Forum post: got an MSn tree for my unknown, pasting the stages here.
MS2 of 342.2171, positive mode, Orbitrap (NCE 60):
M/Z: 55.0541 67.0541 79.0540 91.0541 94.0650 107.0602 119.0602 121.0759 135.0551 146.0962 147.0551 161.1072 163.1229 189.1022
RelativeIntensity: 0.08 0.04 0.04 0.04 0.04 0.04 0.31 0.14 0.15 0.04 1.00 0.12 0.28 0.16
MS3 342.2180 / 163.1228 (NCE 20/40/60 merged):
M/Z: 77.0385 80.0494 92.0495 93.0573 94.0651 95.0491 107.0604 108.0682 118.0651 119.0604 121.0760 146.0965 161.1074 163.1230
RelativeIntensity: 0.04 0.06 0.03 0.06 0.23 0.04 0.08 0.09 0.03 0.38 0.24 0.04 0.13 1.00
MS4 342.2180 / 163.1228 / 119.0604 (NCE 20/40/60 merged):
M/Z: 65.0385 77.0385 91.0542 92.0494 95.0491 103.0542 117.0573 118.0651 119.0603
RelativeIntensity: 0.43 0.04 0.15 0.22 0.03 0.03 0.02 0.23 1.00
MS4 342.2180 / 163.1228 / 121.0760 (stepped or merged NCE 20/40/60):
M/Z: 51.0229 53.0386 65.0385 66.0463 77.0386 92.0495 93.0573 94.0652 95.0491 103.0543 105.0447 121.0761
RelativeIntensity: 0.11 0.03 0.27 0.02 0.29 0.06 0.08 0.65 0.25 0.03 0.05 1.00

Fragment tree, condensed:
C20H28N3O2+, minus C10H13NO2 gives C10H15N2+, minus C3H8 gives C7H7N2+
C20H28N3O2+, minus C10H13NO2 gives C10H15N2+, minus C3H6 gives C7H9N2+
Adduct: [M+H]+
Formula: C20H27N3O2
Smiles: C1CCC12C(NC(=O)Nc1ccccc1N1CCCC1)C1CCOC12
